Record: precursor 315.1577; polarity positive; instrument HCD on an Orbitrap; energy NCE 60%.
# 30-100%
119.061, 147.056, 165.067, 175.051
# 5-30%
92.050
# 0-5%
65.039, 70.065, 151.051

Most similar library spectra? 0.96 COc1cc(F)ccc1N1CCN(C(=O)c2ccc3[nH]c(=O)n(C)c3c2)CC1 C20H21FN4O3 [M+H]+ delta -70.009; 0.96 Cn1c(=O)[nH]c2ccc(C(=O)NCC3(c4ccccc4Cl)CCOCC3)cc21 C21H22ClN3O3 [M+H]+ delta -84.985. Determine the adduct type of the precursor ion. [M+H]+. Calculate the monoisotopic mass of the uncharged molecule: 314.1491. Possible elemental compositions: C20H23FS (-0.1 ppm), C12H19FN6O3 (+0.5 ppm), C12H27FN2O2S2 (+2.0 ppm), C15H18N6O2 (+4.1 ppm); 18 CHNOPSFCl formulas within 5 ppm. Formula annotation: C15H18N6O2. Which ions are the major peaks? 175.051 C9H7N2O2+, 147.056 C8H7N2O+, 119.061 C7H7N2+. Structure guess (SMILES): CC(C)c1n[nH]c(CNC(=O)c2ccc3[nH]c(=O)n(C)c3c2)n1.
